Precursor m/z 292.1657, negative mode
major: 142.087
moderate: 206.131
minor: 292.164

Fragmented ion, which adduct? [M-H]-. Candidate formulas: C15H26ClF2N (+2.7 ppm), C15H23N3O3 (-3.3 ppm), C11H27N5S2 (+7.5 ppm), C14H28ClNO3 (-9.5 ppm); 14 CHNOPSFCl formulas within 10 ppm. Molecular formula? C15H23N3O3. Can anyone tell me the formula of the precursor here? C15H22N3O3-. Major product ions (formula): 206.131 C11H16N3O-; 142.087 C7H12NO2-. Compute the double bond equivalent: 6. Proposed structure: Cc1nn(C)c(C)c1CC(=O)N(CC(C)C(=O)O)C1CC1. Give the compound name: 3-[N-cyclopropyl-2-(1,3,5-trimethyl-1H-pyrazol-4-yl)acetamido]-2-methylpropanoic acid. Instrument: Bruker timsTOF Pro 2. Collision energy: 20 eV. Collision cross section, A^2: 173.6.
